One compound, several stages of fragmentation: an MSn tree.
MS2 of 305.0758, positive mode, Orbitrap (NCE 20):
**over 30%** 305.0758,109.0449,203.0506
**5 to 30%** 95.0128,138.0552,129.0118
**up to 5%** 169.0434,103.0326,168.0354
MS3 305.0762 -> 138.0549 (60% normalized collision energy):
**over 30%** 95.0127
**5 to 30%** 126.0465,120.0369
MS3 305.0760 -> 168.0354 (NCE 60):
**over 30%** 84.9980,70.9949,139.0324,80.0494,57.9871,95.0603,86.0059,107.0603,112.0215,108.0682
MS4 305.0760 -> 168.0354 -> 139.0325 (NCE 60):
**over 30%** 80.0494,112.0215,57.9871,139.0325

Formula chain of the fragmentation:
C15H14FN2O2S+ -(C8H6FNS)-> C7H8NO2+
C15H14FN2O2S+ -(C8H6FO)-> C7H8N2OS+ -(CHO)-> C6H7N2S+
ADDUCT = [M+H]+
FORMULA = C15H13FN2O2S
SMILES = O=C(c1ccco1)N1CCN=C1SCc1cccc(F)c1
